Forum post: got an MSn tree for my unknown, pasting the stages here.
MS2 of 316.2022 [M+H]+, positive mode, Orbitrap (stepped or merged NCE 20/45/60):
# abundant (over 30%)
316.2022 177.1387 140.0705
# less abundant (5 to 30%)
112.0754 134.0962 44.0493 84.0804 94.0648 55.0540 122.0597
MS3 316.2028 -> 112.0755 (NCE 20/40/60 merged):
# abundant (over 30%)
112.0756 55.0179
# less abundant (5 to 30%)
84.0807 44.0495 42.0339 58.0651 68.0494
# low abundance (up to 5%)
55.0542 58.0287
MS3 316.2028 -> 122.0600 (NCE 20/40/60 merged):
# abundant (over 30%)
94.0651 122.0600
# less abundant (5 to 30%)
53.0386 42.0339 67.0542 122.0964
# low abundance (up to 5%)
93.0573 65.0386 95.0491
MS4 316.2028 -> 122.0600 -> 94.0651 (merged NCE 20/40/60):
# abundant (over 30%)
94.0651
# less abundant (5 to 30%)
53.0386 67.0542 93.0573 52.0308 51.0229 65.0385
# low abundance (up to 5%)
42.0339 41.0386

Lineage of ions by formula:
C18H26N3O2+ -(C12H16N2O)-> C6H10NO+
C18H26N3O2+ -(C11H18N2O)-> C7H8NO+ -(CO)-> C6H8N+
What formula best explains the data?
C18H25N3O2
Predicted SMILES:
CN1CCC(C(=O)N2CCC(Cc3cccnc3)CC2)CC1=O
